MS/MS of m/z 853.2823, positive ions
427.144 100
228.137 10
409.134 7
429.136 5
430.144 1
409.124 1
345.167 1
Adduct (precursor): [2M+H]+
What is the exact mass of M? 426.1362
Top-ranked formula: C21H22N4O4S
Which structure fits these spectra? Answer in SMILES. Cc1ccc(C(=O)O)cc1S(=O)(=O)Nc1cccc(-c2nnc3n2CCCCC3)c1
Which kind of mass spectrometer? Bruker timsTOF Pro 2
CE: 60 eV
CCS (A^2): 280.7
